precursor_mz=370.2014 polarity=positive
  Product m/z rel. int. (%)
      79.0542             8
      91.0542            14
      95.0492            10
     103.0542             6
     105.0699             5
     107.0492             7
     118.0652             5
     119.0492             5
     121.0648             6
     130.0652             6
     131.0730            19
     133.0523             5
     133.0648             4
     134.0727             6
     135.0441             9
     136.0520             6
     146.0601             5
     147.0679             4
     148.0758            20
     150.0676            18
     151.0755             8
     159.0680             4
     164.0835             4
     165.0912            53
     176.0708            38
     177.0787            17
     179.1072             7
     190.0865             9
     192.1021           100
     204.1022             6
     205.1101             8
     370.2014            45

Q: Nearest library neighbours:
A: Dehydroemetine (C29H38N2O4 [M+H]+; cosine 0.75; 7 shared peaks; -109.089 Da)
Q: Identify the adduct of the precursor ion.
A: [M+H]+
Q: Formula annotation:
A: C22H27NO4
Q: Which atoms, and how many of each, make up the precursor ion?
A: C22H28NO4+
Q: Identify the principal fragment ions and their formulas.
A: 192.1021 C11H14NO2+; 176.0708 C10H10NO2+; 165.0912 C10H13O2+
Q: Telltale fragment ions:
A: 91.0542 = benzyl/tropylium
Q: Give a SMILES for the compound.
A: COc1cc2c(cc1OC)C1C(C)c3ccc(OC)c(OC)c3CN1CC2
Q: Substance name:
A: Corydaline
Q: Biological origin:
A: Corydalis yanhusuo, Corydalis cava, among others
Q: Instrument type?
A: Orbitrap ID-X, MSn scans merged into one pseudo-MS2
Q: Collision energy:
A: merged NCE 20/40/45/60
